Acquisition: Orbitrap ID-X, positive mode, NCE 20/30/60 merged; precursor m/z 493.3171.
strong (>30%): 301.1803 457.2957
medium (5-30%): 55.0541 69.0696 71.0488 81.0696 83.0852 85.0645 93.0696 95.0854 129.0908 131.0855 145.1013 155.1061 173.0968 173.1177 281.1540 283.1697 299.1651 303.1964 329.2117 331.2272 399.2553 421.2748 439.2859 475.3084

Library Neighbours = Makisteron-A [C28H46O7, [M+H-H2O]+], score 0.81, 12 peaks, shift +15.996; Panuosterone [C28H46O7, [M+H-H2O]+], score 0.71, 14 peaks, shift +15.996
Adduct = [M+H-H2O]+
Neutral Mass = 510.3193
Formula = C28H46O8
Np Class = Terpenoids > Steroids > Ecdysteroids
Smiles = CC(CC(O)C(C)(O)C1CCC2(O)C3=CC(=O)C4CC(O)C(O)CC4(C)C3CCC12C)C(C)(O)CO
Reported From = Chenopodium quinoa
